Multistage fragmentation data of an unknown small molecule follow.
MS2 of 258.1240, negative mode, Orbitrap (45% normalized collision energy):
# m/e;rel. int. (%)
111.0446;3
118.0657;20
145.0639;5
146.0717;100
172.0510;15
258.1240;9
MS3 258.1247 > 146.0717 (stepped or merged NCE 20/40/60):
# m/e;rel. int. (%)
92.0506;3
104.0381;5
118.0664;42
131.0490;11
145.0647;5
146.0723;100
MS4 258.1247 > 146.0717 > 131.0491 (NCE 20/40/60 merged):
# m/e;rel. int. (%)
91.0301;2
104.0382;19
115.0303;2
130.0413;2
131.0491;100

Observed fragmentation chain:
C14H16N3O2- -(C6H8O2)-> C8H8N3- -(CH3)-> C7H5N3-
ADDUCT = [M-H]-
FORMULA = C14H17N3O2
NAME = N-(3-methyl-1H-indazol-6-yl)oxane-4-carboxamide
SMILES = Cc1[nH]nc2cc(NC(=O)C3CCOCC3)ccc12
